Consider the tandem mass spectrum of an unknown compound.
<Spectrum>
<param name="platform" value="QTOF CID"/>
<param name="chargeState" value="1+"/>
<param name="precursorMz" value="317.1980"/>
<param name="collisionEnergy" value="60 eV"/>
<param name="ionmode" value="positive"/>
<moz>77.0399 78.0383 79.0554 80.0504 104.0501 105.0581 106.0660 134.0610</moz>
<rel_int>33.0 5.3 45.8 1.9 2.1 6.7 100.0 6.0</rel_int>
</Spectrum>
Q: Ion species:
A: [M+H]+
Q: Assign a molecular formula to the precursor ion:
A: C17H25N4O2+
Q: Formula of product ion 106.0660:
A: C7H8N+
Q: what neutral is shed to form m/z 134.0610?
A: C9H17N3O
Q: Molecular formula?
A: C17H24N4O2
Q: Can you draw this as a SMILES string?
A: c1cc(C(=O)N2CCC3C(C2)NC(=O)N3C(C)C)c(C2CC2)[nH]1
